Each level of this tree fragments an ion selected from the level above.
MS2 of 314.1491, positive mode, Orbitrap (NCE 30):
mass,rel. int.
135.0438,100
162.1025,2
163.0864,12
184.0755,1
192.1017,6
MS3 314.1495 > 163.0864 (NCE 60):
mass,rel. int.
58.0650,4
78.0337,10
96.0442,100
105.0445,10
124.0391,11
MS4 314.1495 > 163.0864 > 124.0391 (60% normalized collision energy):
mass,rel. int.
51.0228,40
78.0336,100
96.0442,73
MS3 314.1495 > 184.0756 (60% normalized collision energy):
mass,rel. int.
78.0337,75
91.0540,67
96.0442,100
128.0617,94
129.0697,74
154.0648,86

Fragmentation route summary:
C17H20N3O3+ -(C8H9NO2)-> C9H11N2O+
Question: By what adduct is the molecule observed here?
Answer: [M+H]+
Question: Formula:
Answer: C17H19N3O3
Question: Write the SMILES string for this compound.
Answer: COc1ccccc1C(=O)NCCCNC(=O)c1ccccn1
